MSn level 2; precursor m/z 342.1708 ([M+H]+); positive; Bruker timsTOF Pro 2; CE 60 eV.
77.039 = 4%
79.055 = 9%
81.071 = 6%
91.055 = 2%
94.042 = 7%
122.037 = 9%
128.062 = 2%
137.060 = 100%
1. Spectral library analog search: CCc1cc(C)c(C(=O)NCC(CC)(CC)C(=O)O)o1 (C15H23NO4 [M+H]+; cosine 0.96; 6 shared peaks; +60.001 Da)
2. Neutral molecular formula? C20H23NO4
3. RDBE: 10
4. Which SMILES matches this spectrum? CCc1cc(C)c(C(=O)N2CCC(C(=O)O)(c3ccccc3)CC2)o1
